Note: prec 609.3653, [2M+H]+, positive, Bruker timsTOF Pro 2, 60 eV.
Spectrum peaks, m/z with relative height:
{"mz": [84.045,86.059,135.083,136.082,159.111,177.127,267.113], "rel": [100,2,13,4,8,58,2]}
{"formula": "C17H24N2O3", "fragments": "177.127 C12H17O+, 84.045 C4H6NO+", "smiles": "Cc1ccc(C(C)C)c(OC(C)C(=O)NC2CNC(=O)C2)c1", "name": "2-[5-methyl-2-(propan-2-yl)phenoxy]-N-(5-oxopyrrolidin-3-yl)propanamide"}
